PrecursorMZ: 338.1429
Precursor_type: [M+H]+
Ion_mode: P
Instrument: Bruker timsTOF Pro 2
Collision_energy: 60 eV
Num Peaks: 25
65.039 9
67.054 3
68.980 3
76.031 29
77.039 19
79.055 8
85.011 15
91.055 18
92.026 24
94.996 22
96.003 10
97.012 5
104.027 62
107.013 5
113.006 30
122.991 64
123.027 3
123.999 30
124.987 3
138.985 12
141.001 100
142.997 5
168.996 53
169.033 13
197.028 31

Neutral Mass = 337.1348
Precursor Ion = C17H24NO4S+
Fragments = 141.001 C6H5O2S+; 122.991 C6H3OS+; 104.027 C7H4O+
Diagnostic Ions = 77.039 = phenyl
Formula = C17H23NO4S
Rdbe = 7
Groups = amide; benzene ring; morpholine
Smiles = CCS(=O)(=O)c1cccc(C(=O)N2CC(C)OC3(CCC3)C2)c1
